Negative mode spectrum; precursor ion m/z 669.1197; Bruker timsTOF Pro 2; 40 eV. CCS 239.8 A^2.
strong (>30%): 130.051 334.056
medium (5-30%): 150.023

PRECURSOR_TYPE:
[2M-H]-
What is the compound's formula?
C13H15F2NO5S
Interpreted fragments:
150.023 C4H8NO3S-
Structure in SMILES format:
O=C(O)C1CN(S(=O)(=O)CCc2c(F)cccc2F)CCO1
Identity:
4-[2-(2,6-difluorophenyl)ethanesulfonyl]morpholine-2-carboxylic acid
